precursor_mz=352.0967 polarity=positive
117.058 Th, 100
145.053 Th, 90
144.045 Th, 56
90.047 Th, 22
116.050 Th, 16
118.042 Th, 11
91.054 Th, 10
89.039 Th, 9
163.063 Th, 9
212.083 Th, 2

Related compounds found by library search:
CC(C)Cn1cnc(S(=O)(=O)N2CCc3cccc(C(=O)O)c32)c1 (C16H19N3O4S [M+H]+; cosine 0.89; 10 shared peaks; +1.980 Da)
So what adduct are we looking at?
[M+H]+
Formulas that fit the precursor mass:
C9H23Cl2N5O3S (-1.3 ppm), C15H17N3O5S (+1.5 ppm), C18H22ClNS2 (+3.4 ppm), C13H16F3N3O3S (+8.5 ppm); 102 CHNOPSFCl formulas within 10 ppm
Composition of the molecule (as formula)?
C15H17N3O5S
Characteristic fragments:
91.054 = benzyl/tropylium
Structure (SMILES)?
OC(=O)c1cccc2c1N(S(=O)(=O)c1cnn(CCOC)c1)CC2
Q: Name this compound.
1-{[1-(2-methoxyethyl)-1H-pyrazol-4-yl]sulfonyl}-2,3-dihydro-1H-indole-7-carboxylic acid
Instrument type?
Bruker timsTOF Pro 2
CE:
60 eV
CCS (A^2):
166.5
